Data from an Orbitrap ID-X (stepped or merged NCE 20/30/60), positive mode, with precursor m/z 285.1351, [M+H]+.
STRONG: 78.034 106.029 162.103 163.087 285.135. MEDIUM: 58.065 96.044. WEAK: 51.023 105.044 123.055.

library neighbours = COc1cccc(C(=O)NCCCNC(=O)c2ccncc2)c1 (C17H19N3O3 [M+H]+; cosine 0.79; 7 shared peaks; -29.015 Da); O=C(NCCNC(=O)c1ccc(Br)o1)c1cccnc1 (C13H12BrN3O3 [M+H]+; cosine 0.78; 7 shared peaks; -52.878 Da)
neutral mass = 284.1273
formula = C15H16N4O2
smiles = CC(CNC(=O)c1cccnc1)NC(=O)c1cccnc1
name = Nicaraven
